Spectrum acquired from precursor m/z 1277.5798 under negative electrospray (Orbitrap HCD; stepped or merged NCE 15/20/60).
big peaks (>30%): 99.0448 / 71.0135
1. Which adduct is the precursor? [M+HCOO]-
2. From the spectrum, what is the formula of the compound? C59H92O27
3. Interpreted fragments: 99.0448 C5H7O2-; 71.0135 C3H3O2-
4. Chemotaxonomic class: Lipids and lipid-like molecules > Prenol lipids > Terpene glycosides
5. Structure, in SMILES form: CC=C(C)C(=O)OC1C(OC(C)=O)C2(CO)C(CC1(C)C)C1=CCC3C4(C)CCC(OC5OC(C(=O)O)C(O)C(OC6OCC(O)C(OC7OCC(O)C(O)C7O)C6O)C5OC5OC(CO)C(O)C(O)C5O)C(C)(C)C4CCC3(C)C1(C)C(O)C2O
